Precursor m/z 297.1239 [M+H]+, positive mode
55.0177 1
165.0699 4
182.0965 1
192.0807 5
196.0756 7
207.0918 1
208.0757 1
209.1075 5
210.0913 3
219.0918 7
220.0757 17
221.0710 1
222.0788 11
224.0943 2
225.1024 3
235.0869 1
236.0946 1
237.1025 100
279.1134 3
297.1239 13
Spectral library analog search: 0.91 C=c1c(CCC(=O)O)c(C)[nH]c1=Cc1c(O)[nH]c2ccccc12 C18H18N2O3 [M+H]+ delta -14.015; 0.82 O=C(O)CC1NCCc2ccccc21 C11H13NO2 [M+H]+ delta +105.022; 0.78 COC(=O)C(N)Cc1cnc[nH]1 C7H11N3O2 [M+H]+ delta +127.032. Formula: C17H16N2O3. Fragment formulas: 237.1025 C15H13N2O+; 222.0788 C14H10N2O+; 220.0757 C15H10NO+. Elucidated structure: Cc1c[nH]c(C=C2C(=O)Nc3ccccc32)c1CCC(=O)O. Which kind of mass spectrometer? Orbitrap ID-X. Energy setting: stepped or merged NCE 20/30/60.
